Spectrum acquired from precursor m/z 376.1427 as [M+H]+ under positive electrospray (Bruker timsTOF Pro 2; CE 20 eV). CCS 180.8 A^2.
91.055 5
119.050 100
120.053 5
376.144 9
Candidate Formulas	C19H22ClN3O3 (+1.2 ppm), C14H24F3NO5S (+7.2 ppm), C15H23F5NO2P (-8.6 ppm); 98 CHNOPSFCl formulas within 10 ppm
Formula	C19H22ClN3O3
Smiles	Cc1ccccc1C(=O)NC1CCN(C(=O)Cc2c(C)noc2Cl)CC1
